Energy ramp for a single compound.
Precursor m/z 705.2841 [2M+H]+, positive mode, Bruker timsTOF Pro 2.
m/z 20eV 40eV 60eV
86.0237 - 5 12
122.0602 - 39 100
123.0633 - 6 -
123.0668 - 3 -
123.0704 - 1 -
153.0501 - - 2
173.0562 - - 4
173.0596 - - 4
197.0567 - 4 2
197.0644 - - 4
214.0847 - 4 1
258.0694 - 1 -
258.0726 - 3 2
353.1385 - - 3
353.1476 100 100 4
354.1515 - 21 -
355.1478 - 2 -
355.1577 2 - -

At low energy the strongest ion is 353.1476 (C18H20F3N2O2+), but at high energy 122.0602 (C7H8NO+) outgrows it.
So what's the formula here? C18H19F3N2O2
Name: 1-(1,5-dimethyl-1H-pyrrole-2-carbonyl)-5-[3-(trifluoromethyl)phenyl]pyrrolidin-3-ol
Translate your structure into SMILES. c1(C(F)(F)F)cccc(C2CC(O)CN2C(=O)c2ccc(C)n2C)c1
